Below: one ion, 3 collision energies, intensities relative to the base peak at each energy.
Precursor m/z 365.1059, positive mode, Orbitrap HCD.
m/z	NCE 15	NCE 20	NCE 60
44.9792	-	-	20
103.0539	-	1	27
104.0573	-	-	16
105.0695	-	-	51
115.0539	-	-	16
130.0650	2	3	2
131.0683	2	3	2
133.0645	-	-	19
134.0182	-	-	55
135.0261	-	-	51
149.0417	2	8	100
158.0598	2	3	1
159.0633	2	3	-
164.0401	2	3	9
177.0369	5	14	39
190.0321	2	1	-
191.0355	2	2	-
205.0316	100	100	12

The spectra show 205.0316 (C11H9O2S+) as the strongest signal at low energy, with 149.0417 (C9H9S+) taking its place at high energy.
Q: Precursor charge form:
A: [M+H]+
Q: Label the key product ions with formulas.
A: 205.0316 C11H9O2S+; 177.0369 C10H9OS+; 149.0417 C9H9S+; 133.0645 C9H9O+; 115.0539 C9H7+; 103.0539 C8H7+; 44.9792 CHS+
Q: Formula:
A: C19H16N4O2S
Q: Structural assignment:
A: Cc1ccc(-n2nnnc2SCc2cc(=O)oc3cc(C)ccc23)cc1
